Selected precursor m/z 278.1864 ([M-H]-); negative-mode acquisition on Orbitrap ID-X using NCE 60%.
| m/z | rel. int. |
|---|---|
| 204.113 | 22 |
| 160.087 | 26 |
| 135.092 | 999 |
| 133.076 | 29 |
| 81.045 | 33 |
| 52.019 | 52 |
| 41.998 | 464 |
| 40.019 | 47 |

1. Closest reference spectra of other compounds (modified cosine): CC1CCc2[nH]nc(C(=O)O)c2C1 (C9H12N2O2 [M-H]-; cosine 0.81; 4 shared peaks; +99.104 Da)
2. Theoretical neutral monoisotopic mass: 279.1947
3. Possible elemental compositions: C10H26ClN7 (-0.5 ppm), C8H22FN9O (+1.9 ppm), C15H25N3O2 (-3.6 ppm)
4. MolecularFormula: C15H25N3O2
5. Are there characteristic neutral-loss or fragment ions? 41.998 = cyanate
6. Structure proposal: CCC(C)C(CO)NC(=O)c1n[nH]c2c1CCCCC2
